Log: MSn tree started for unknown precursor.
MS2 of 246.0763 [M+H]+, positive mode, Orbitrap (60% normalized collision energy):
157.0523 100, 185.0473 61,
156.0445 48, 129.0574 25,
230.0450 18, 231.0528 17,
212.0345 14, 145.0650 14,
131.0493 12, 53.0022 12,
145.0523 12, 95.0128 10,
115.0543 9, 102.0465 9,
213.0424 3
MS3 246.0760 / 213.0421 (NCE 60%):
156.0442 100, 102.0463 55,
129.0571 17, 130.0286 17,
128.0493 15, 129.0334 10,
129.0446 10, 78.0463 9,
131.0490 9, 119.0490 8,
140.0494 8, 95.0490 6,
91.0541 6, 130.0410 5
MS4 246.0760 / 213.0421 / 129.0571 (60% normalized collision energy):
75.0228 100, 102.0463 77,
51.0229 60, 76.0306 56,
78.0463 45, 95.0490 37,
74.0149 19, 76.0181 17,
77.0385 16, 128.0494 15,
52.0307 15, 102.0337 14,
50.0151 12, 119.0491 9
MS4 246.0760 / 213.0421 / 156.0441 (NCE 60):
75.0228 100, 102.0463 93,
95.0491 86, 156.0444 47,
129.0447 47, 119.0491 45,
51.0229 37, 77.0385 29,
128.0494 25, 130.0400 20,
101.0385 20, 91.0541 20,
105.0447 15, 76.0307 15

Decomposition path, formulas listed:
C13H12NO4+, minus CH5O gives C12H7NO3+, minus C2HO2 gives C10H6NO+
1. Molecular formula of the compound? C13H11NO4
2. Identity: 6-(2-methoxyphenyl)-2-oxo-1,2-dihydropyridine-3-carboxylic acid
3. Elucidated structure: COc1ccccc1-c1ccc(C(=O)O)c(=O)[nH]1
